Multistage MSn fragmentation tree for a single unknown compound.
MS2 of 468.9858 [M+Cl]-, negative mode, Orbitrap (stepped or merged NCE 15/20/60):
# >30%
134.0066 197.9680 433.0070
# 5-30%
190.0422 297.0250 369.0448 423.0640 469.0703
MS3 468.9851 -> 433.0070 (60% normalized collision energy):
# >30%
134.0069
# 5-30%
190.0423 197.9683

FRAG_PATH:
C19H15Cl2N2O4S2- -(ClH)-> C19H14ClN2O4S2-
{"formula": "C19H15ClN2O4S2", "name": "Lanifibranor", "smiles": "O=C(O)CCCc1cc2cc(Cl)ccc2n1S(=O)(=O)c1ccc2ncsc2c1"}
